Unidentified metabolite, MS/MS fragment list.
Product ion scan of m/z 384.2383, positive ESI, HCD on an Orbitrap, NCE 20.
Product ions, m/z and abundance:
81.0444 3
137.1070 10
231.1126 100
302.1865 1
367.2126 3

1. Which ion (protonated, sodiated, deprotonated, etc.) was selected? [M+H]+
2. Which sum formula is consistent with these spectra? C21H29N5O2
3. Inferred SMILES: COc1cc(OC)cc(C(NCc2cnn(C(C)(C)C)c2)c2nccn2C)c1
